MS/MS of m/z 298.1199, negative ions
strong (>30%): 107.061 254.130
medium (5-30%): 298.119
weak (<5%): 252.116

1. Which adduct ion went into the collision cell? [M-H]-
2. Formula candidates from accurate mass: C8H19ClFN7O2 (-0.3 ppm), C16H17N3O3 (+0.6 ppm), C11H18ClN7O (+3.5 ppm); 32 CHNOPSFCl formulas within 10 ppm
3. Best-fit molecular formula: C16H17N3O3
4. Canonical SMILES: c1(C(=O)Nc2ccc(C(C)C(=O)O)cc2)cnc(C)nc1C
5. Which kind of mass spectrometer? Bruker timsTOF Pro 2
6. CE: 20/40/60 eV combined
7. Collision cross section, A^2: 187.7
